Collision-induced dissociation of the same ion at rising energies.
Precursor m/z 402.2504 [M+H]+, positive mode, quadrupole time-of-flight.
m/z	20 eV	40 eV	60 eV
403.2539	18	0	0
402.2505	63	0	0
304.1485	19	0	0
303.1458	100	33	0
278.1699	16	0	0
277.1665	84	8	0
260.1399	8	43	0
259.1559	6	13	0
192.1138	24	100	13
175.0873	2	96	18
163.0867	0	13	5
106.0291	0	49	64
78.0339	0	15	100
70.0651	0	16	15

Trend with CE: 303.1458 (C15H19N4O3+) dominant early, 78.0339 (C5H4N+) dominant late.
Fragments	303.1458 C15H19N4O3+, 277.1665 C14H21N4O2+, 260.1399 C14H18N3O2+, 259.1559 C14H19N4O+, 192.1138 C10H14N3O+, 175.0873 C10H11N2O+, 163.0867 C9H11N2O+, 106.0291 C6H4NO+
Formula	C21H31N5O3
Smiles	O=C(CCCNC(=O)NC1CCCCC1)NC1CCN(C(=O)c2ccccn2)C1
